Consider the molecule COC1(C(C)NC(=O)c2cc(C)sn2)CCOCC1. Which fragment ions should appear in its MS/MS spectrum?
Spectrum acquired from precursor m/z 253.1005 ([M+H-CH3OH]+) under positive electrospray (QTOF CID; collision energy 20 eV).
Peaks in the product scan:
93.0711:8[C7H9+] 111.0807:68[C7H11O+] 126.0011:65[C5H4NOS+] 143.0279:100[C5H7N2OS+] 205.0802:5[C11H13N2S+] 223.0905:34[C11H15N2OS+] 235.0918:5[C12H15N2OS+] 253.1022:21[C12H17N2O2S+]
CCS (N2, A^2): 155.8
